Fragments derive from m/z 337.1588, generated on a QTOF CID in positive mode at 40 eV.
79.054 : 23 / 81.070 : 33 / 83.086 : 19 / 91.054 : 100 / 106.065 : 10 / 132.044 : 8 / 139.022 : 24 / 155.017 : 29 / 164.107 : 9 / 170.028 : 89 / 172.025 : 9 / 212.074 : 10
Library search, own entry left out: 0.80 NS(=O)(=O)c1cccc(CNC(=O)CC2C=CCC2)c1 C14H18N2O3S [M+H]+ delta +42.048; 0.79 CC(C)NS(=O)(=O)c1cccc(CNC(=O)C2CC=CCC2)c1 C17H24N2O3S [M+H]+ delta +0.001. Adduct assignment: [M+H]+. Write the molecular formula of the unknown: C17H24N2O3S. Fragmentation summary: 170.028 C7H8NO2S+; 155.017 C7H7O2S+; 139.022 C7H7OS+; 91.054 C7H7+; 81.070 C6H9+. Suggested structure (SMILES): CC(C)NS(=O)(=O)c1cccc(CNC(=O)CC2C=CCC2)c1.
